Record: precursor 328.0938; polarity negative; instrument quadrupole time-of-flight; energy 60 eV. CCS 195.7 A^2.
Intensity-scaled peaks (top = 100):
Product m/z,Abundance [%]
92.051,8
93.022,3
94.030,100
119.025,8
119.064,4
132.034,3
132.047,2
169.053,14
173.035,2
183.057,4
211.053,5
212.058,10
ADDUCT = [M-H]-
NEUTRAL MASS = 329.1012
PRECURSOR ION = C16H14N3O5-
FRAGMENTS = 211.053 C12H7N2O2-; 183.057 C11H7N2O-; 119.025 C6H3N2O-; 94.030 C5H4NO-; 92.051 C6H6N-
FORMULA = C16H15N3O5
GROUPS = carboxylic acid; amide; methoxy; benzene ring; pyridine
SMILES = COc1ccnc(C(=O)Nc2ccc(C(=O)NCC(=O)O)cc2)c1
